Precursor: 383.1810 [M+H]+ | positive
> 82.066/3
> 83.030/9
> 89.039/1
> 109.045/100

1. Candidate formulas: C19H27FN2O3S (+2.8 ppm), C15H27FN2O8 (-3.7 ppm), C17H31ClO7 (-5.5 ppm), C16H25F3N2O5 (+5.7 ppm), C18H35ClO2S2 (-7.8 ppm); 86 CHNOPSFCl formulas within 10 ppm
2. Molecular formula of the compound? C19H27FN2O3S
3. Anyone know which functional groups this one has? amide, sulfone, tertiary amine, benzene ring, piperidine, aryl fluoride
4. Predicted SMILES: O=C(CS(=O)(=O)C1CCCC1)NC1CCN(Cc2ccc(F)cc2)CC1
5. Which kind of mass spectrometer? Bruker timsTOF Pro 2
6. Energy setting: 60 eV
7. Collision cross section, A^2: 189.4
